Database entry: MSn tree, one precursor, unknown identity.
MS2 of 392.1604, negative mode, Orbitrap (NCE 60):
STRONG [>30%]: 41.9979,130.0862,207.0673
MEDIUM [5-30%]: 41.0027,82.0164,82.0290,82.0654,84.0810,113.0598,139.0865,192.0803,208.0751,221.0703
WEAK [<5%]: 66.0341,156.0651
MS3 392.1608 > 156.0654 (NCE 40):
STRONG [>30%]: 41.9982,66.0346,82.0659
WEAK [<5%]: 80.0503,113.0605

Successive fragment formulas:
C22H22N3O4- -(C15H12N2O)-> C7H10NO3-
1. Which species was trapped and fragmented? [M-H]-
2. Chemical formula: C22H23N3O4
3. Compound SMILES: CC(C)CC(NC(=O)Cn1nc(-c2cccc3ccccc23)ccc1=O)C(=O)O
